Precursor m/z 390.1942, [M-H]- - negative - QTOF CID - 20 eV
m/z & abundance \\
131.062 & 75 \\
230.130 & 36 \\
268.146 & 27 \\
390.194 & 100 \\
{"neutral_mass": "391.2008", "formula": "C22H25N5O2", "smiles": "CCc1nc(C(=O)N2CC3CCCC3(c3nc(Cc4ccccc4)no3)C2)c[nH]1"}
